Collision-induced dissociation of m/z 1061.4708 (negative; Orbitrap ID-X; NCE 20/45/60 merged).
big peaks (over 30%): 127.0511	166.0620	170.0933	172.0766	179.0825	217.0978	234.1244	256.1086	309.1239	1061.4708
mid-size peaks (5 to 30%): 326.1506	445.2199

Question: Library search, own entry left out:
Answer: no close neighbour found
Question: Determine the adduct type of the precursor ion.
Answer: [M-H]-
Question: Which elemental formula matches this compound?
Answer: C54H66N10O13
Question: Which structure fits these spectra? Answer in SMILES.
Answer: CC(NC(=O)C(Cc1ccccc1)NC(=O)C(CCC(N)=O)NC(=O)CNC(=O)C1CCCN1C(=O)C(Cc1ccccc1)NC(=O)C(N)Cc1ccc(O)cc1)C(=O)NC(Cc1ccccc1)C(=O)NC(CO)C(=O)O
Question: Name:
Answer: chemerin C-terminal peptide
